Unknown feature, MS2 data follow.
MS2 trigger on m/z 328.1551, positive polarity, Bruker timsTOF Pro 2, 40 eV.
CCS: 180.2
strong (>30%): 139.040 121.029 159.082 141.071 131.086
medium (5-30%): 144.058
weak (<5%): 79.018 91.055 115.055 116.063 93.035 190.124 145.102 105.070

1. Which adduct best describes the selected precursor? [M+H]+
2. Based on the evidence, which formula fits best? C19H21NO4
3. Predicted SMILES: Cc1ccccc1C1CC1C(=O)N(C)Cc1cc(C(=O)O)c(C)o1
4. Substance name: 2-methyl-5-({N-methyl-1-[2-(2-methylphenyl)cyclopropyl]formamido}methyl)furan-3-carboxylic acid
